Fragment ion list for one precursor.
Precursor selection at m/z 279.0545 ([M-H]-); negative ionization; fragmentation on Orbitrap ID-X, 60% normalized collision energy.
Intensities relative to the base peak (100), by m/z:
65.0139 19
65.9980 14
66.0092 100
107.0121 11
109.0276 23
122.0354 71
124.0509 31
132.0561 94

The [M-H]- assignment implies a neutral mass of 279.0545 + 1.0073 = 280.0618 Da.
With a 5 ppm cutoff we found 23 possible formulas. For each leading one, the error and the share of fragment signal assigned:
C8H10F2N4O5 -0.5 ppm, 100%
C11H9FN4O4 +3.5 ppm, 100%
C9H11F3N4OS +4.3 ppm, 100%
C11H12N4O3S -4.4 ppm, 100%
C7H14ClN6O2P +4.8 ppm, 100%
Coverage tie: C11H12N4O3S and C8H10F2N4O5. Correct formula C11H12N4O3S, mass error -4.4 ppm, RDBE 8.
What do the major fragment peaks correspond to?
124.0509 C5H6N3O-, loss of C6H5NO2S
122.0354 C5H4N3O-, loss of C6H7NO2S
109.0276 C4H3N3O-, loss of C7H8NO2S
107.0121 C4HN3O-, loss of C7H10NO2S
65.0139 C3HN2-, loss of C8H10N2O3S
Likely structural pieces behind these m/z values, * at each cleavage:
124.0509 *Nc1cc(OC)ncn1
122.0354 *Nc1cc(OC)ncn1
109.0276 *Nc1cc(O*)ncn1
107.0121 *Nc1cc(O*)ncn1
Which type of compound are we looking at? Benzenesulfonamides
Compound: sulfamonomethoxine. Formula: C11H12N4O3S. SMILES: COc1cc(NS(=O)(=O)c2ccc(N)cc2)ncn1.
